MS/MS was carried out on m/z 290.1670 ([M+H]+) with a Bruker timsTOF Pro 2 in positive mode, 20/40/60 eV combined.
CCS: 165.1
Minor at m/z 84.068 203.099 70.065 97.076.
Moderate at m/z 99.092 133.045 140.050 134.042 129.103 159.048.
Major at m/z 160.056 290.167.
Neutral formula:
C16H20FN3O
Proposed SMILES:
N1(CCO)CCN(Cc2cc(F)cc3cccnc23)CC1
